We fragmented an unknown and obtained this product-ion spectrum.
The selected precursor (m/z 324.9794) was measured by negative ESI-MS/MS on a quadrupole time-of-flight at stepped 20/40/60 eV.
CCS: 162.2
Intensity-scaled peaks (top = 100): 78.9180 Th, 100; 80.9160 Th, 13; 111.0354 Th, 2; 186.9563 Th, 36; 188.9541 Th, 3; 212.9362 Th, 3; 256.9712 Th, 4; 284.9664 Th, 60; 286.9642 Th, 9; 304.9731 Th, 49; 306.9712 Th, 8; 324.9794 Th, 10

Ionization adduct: [M-H]-. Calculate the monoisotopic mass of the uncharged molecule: 325.9866. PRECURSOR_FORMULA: C13H8BrF2N2O-. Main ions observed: 304.9731 C13H7BrFN2O-; 284.9664 C13H6BrN2O-; 256.9712 C12H6BrN2-; 186.9563 C7H5BrF-; 78.9180 Br-. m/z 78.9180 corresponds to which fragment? Br-. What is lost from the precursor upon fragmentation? FH (hydrogen fluoride) to 304.9731. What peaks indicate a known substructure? 78.9180 = bromide. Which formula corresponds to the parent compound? C13H9BrF2N2O. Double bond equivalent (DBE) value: 9. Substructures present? amide; benzene ring; pyridine; aryl fluoride; aryl bromide. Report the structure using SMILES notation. O=C(Cc1cc(Br)ccc1F)Nc1ccncc1F.
